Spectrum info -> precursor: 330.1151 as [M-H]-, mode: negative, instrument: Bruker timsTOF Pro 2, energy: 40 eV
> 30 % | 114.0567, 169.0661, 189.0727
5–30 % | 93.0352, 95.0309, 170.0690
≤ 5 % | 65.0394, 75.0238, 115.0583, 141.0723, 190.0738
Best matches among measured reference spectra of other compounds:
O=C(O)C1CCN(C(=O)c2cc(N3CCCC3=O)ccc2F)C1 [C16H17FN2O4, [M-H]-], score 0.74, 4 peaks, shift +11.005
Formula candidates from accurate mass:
C9H20F2N5O4P (+0.8 ppm), C18H18FNO4 (+1.2 ppm), C12H23ClFNO6 (+7.8 ppm), C12H27Cl2N3OS (-8.5 ppm); 59 CHNOPSFCl formulas within 10 ppm
Which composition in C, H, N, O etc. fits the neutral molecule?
C18H18FNO4
Sum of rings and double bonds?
10
Structure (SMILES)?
O=C(O)C1CCN(C(=O)CCc2ccc(-c3ccccc3F)o2)C1
Compound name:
1-{3-[5-(2-fluorophenyl)furan-2-yl]propanoyl}pyrrolidine-3-carboxylic acid
